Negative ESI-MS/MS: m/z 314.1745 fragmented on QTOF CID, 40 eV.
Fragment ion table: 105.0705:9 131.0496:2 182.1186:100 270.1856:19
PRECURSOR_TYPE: [M-H]-. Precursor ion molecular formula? C19H24NO3-. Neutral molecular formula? C19H25NO3. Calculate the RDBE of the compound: 8. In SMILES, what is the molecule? Cc1cccc(CC(=O)N2CCC(C(=O)O)C3CCCCC32)c1.
